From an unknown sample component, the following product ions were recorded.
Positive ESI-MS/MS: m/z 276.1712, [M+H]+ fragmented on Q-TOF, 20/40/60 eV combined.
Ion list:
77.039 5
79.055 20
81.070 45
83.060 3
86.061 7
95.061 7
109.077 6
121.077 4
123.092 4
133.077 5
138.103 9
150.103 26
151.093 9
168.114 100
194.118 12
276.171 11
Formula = C15H21N3O2
Smiles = Cn1cc(C2OCCC2NC(=O)C2CC=CCC2)cn1
